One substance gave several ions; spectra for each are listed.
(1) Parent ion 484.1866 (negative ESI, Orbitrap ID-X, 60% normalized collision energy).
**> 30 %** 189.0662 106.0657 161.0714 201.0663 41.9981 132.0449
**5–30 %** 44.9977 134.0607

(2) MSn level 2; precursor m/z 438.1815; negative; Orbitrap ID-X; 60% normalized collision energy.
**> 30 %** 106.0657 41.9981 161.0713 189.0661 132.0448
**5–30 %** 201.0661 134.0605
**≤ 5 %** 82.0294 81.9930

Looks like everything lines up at 439.1884 from 484.1866 as [M+HCOO]-, 439.1888 from 438.1815 as [M-H]- neutral.
Provide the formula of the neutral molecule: C27H25N3O3. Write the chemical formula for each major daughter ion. from the [M-H]- precursor, 189.0661 C10H9N2O2-; 161.0713 C9H9N2O-; 132.0448 C8H6NO-; 106.0657 C7H8N-; 41.9981 CNO-. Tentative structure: c12ccccc1CN(C(=O)CCC1NC(=O)N(c3cccc(C)c3)C1=O)Cc1ccccc1-2.
